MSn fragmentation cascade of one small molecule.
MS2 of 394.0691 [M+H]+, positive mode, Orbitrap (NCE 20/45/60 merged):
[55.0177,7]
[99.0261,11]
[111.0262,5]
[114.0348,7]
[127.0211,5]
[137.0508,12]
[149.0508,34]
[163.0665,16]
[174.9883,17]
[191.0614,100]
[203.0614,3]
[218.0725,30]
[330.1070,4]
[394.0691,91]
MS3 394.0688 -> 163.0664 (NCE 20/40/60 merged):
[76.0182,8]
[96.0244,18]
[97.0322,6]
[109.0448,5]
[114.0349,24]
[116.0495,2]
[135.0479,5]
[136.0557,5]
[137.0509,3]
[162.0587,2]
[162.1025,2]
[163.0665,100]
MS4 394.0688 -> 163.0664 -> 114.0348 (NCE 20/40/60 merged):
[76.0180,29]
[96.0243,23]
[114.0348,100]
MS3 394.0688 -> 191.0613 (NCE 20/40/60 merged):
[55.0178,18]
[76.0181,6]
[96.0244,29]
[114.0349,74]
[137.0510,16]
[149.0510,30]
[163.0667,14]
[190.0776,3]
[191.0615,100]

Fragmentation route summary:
C17H17FN3O3S2+ -(C8H9NO3S2)-> C9H8FN2+
C17H17FN3O3S2+ -(C7H9NO2S2)-> C10H8FN2O+
Formula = C17H16FN3O3S2
Smiles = CCc1ccc(S(=O)(=O)N2CCc3nc4ccc(F)cn4c(=O)c3C2)s1
